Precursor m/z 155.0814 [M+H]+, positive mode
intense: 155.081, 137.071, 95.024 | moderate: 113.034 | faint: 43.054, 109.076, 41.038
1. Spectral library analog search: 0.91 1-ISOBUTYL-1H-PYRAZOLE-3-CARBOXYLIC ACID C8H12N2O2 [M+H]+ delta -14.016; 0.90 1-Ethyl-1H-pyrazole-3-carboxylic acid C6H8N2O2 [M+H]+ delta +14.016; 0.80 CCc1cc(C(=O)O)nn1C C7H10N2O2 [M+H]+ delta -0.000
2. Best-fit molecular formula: C7H10N2O2
3. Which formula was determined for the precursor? C7H11N2O2+
4. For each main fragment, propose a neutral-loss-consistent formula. 137.071 C7H9N2O+; 113.034 C4H5N2O2+; 109.076 C6H9N2+; 95.024 C4H3N2O+; 43.054 C3H7+
5. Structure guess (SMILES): CC(C)n1ccc(C(=O)O)n1
6. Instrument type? Orbitrap ID-X
7. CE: NCE 20
